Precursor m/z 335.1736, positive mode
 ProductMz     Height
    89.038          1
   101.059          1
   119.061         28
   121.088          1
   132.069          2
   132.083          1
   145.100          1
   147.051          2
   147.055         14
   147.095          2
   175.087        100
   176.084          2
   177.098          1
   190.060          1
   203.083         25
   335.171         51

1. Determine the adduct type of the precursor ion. [M+Na]+
2. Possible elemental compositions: C10H26FN6O2P (+1.6 ppm), C19H24N2O2 (+1.9 ppm), C11H29ClN6S (-6.1 ppm); 26 CHNOPSFCl formulas within 10 ppm
3. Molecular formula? C19H24N2O2
4. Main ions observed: 175.087 C10H11N2O+, 147.055 C8H7N2O+, 119.061 C7H7N2+
5. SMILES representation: COc1ccc(C)cc1CCNC(=O)c1ccc(N(C)C)cc1
6. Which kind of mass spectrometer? Bruker timsTOF Pro 2
7. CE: stepped 20/40/60 eV
8. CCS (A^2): 249.8
